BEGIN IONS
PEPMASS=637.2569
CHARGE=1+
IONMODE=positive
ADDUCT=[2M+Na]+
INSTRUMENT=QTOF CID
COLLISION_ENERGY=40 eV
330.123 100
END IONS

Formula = C15H18FN3O3
